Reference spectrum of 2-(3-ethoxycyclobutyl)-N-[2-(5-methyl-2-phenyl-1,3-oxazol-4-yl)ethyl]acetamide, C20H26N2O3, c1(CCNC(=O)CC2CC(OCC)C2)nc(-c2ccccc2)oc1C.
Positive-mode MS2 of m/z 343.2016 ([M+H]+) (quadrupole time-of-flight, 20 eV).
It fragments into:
> 343.202:1.00 [C20H27N2O3+]
> 297.160:0.26 [C18H21N2O2+]
> 229.098:0.29 [C13H13N2O2+]
> 203.118:0.19 [C12H15N2O+]
> 186.092:0.45 [C12H12NO+]
